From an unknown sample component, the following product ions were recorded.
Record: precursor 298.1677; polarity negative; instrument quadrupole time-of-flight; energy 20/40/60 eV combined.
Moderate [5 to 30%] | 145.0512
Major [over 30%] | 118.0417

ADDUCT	[M-H]-
NEUTRAL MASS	299.1746
FORMULA	C16H21N5O
GROUPS	amide; pyridine; long alkyl chain
SMILES	O=C(NC1CCCCCCC1)c1cccnc1-n1cncn1
NAME	N-cyclooctyl-2-(1H-1,2,4-triazol-1-yl)pyridine-3-carboxamide
